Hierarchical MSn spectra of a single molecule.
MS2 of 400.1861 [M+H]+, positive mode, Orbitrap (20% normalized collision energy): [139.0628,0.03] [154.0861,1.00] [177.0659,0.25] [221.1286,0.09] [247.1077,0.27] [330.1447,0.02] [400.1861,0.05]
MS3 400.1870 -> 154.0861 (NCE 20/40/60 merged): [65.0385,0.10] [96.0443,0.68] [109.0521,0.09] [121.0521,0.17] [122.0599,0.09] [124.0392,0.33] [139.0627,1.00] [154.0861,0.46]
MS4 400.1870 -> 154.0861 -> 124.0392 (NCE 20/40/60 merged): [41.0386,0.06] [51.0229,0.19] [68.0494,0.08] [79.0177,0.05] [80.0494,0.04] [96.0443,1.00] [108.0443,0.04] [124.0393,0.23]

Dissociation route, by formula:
C21H26N3O5+ -(C13H14N2O3)-> C8H12NO2+ -(C2H6)-> C6H6NO2+
Identify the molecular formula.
C21H25N3O5
Best-matching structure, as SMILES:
COc1cccc(NC(=O)Nc2ccc3c(c2)N(C)C(=O)C(C)(C)CO3)c1OC
